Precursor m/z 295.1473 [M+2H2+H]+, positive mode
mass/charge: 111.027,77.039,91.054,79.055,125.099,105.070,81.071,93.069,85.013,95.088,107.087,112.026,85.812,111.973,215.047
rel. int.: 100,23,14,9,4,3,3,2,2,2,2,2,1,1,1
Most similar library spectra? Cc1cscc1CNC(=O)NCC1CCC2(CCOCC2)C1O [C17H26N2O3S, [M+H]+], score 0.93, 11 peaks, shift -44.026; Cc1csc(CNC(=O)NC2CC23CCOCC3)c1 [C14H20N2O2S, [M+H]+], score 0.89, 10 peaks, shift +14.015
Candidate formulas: C15H18N2O2S (-0.6 ppm), C20H15FO (-6.8 ppm), C7H19FN4O5S (+9.3 ppm); 39 CHNOPSFCl formulas within 10 ppm
Q: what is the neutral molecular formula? C15H18N2O2S
Which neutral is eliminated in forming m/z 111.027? C9H16N2O2
Canonical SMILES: O=C(NCC1(O)CCSCC1)c1cc2ccccc2[nH]1
State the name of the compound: N-[(4-hydroxythian-4-yl)methyl]-1H-indole-2-carboxamide
MS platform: Bruker timsTOF Pro 2
Energy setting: 60 eV
CCS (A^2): 165.5
